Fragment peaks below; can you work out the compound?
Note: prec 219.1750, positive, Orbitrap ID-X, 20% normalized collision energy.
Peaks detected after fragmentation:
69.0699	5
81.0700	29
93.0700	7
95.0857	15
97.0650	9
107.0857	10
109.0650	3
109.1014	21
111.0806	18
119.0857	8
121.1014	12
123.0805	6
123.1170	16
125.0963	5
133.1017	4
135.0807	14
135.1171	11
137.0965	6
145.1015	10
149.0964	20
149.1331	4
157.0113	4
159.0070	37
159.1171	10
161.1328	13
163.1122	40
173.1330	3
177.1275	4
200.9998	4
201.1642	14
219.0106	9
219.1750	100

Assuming [M+H]+, subtracting the adduct gives 219.1750 - 1.0073 = 218.1677 Da for the neutral.
Filtering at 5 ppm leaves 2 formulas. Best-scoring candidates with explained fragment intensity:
C12H23FO2 -2.2 ppm, 1%
C15H22O +3.0 ppm, 88%
In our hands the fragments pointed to C15H22O: +3.0 ppm, RDBE 5.
Explained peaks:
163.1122 C11H15O+, loss of C4H8
149.0964 C10H13O+, loss of C5H10
111.0806 C7H11O+, loss of C8H12
109.1014 C8H13+, loss of C7H10O
81.0700 C6H9+, loss of C9H14O
Natural-product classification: Terpenoids; Sesquiterpenoids; Eremophilane sesquiterpenoids
Compound: Nootkatone. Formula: C15H22O. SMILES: C=C(C)C1CCC2=CC(=O)CC(C)C2(C)C1.
